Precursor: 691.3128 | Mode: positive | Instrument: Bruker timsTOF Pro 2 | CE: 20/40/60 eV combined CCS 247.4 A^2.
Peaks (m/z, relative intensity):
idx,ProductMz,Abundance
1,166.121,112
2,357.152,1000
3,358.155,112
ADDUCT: [2M+Na]+
PRECURSOR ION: C28H42F6N8NaO4+
FRAGMENTS: 166.121 C8H17NNaO+
FORMULA: C14H21F3N4O2
SMILES: O=C(Nc1ccn(CC(F)(F)F)n1)N(CCO)C1CCCCC1
